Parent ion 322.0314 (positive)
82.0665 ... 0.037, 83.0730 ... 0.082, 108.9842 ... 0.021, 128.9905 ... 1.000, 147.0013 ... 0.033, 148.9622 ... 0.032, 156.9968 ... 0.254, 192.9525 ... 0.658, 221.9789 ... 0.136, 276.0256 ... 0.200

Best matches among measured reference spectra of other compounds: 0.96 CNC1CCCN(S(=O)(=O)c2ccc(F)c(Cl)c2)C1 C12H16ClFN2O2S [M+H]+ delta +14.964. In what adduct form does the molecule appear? [M+H]+. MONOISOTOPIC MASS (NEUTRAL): 321.0238. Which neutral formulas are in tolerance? C12H13ClFNO4S (+1.1 ppm), C18H5F2NO3 (+1.2 ppm), C12H8ClN5O4 (-7.3 ppm); 83 CHNOPSFCl formulas within 10 ppm. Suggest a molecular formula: C12H13ClFNO4S. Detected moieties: carboxylic acid; sulfonamide; benzene ring; piperidine; aryl fluoride; aryl chloride. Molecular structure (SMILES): O=C(O)C1CCCN(S(=O)(=O)c2cc(F)cc(Cl)c2)C1. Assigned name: (3S)-1-(3-chloro-5-fluorobenzenesulfonyl)piperidine-3-carboxylic acid. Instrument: Bruker timsTOF Pro 2. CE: 40 eV. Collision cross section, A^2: 163.0.
